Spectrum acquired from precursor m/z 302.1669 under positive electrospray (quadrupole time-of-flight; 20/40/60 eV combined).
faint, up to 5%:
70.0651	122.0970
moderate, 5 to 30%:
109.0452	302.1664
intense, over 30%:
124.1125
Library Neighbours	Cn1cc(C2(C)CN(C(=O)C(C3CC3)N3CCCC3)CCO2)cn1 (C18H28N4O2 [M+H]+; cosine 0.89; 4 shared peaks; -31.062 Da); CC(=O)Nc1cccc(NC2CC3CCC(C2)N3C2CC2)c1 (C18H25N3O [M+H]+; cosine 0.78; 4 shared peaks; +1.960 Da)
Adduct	[M+H]+
Neutral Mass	301.1590
Candidate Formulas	C14H21F2N3O2 (-1.9 ppm), C17H20FN3O (+1.9 ppm), C9H19N9O3 (-4.9 ppm); 21 CHNOPSFCl formulas within 10 ppm
Formula	C17H20FN3O
Fragments	124.1125 C8H14N+, 122.0970 C8H12N+, 109.0452 C7H6F+
Diagnostic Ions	109.0452 = fluorobenzyl, 70.0651 = pyrrolinium (proline/pyrrolidine immonium)
Name	3-[(4-fluorophenyl)methyl]-5-[1-(2-methylprop-2-en-1-yl)pyrrolidin-2-yl]-1,2,4-oxadiazole
Smiles	C=C(C)CN1CCCC1c1nc(Cc2ccc(F)cc2)no1
